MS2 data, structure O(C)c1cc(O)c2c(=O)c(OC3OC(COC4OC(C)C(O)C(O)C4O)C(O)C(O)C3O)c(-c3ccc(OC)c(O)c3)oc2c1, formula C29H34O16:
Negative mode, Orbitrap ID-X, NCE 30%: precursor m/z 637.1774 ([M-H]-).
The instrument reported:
(314.0422 m/z, 17); (329.0657 m/z, 100)
